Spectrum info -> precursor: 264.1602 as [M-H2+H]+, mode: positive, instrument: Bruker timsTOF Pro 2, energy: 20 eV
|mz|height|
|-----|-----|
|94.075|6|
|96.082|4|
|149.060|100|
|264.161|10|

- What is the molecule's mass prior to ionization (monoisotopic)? 265.1678
- Which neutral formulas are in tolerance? C15H23NO3 (+2.9 ppm), C13H25F2NS (+3.8 ppm), C8H20FN7O2 (+8.8 ppm), C12H27NO3S (-9.8 ppm); 9 CHNOPSFCl formulas within 10 ppm
- Which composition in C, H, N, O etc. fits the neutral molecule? C15H23NO3
- State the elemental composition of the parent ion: C15H22NO3+
- Name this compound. 2-methyl-N-[(3-methyloxolan-3-yl)methyl]-5-(propan-2-yl)furan-3-carboxamide
- Best-matching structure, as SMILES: Cc1oc(C(C)C)cc1C(=O)NCC1(C)CCOC1
